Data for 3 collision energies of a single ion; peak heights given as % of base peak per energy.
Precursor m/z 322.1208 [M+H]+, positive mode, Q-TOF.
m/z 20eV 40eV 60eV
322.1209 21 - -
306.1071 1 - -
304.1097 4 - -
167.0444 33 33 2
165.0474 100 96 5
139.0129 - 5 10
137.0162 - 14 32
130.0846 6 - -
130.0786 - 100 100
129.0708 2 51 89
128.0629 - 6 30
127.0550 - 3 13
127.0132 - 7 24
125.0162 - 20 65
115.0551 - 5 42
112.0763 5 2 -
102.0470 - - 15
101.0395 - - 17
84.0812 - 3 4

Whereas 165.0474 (C10H10Cl+) is the most intense fragment under gentle conditions, 130.0786 (C10H10+) prevails under harsh ones.
FORMULA	C17H20ClNO3
SMILES	O=C(O)C1CCCN(C(=O)C2(c3ccccc3Cl)CCC2)C1
